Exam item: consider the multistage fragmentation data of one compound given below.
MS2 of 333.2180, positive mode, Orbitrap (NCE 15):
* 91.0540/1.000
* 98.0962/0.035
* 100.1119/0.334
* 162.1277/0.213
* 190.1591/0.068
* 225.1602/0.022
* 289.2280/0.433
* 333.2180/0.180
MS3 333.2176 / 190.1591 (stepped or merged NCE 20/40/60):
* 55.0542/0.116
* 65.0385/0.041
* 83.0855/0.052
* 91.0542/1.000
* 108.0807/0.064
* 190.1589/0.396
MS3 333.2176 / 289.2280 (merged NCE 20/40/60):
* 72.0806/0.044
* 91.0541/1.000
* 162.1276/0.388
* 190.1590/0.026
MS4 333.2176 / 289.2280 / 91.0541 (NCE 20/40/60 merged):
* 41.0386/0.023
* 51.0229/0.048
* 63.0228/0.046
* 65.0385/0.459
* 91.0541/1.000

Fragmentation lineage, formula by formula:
C19H29N2O3+, minus CO2 gives C18H29N2O+, minus C11H22N2O gives C7H7+
{"adduct": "[M+H]+", "formula": "C19H28N2O3", "smiles": "CC(C)C(NC(=O)OCc1ccccc1)C(=O)NC1CCCCC1"}
